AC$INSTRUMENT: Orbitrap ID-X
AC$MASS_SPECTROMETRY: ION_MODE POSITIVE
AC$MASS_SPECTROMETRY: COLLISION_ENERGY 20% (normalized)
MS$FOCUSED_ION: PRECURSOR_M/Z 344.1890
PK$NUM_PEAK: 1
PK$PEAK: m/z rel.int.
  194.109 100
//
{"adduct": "[M+H]+", "formula": "C18H22FN5O", "precursor_ion": "C18H23FN5O+", "fragments": "194.109 C10H13FN3+", "smiles": "Fc1cncnc1N1CCC(COc2cc(C3CCC3)ncn2)CC1"}
